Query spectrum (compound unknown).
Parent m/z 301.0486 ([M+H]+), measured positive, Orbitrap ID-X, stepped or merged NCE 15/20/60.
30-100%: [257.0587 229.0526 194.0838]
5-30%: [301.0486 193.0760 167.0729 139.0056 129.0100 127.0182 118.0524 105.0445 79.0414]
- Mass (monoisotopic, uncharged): 300.0414
- Can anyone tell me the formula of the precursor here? C14H10ClN4O2+
- Label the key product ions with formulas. 257.0587 C13H10ClN4+, 79.0414 C5H5N+
- m/z 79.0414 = C5H5N+
- Which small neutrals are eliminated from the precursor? CO2 (carbon dioxide) to 257.0587
- Based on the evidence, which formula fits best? C14H9ClN4O2
- What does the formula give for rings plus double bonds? 12
- Detected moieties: carboxylic acid; benzene ring; pyridine; aryl chloride
- What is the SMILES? O=C(O)c1nnn(-c2ccc(Cl)cc2)c1-c1ccncc1
